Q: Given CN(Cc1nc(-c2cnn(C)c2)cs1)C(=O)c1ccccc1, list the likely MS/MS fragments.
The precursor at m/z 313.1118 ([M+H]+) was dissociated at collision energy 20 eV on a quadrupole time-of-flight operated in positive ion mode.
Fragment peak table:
Big peaks (>30%): [178.0440]
Mid-size peaks (5-30%): [313.1124,138.0250,105.0337]
Small peaks (<5%): [180.0397]
CCS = 173.7
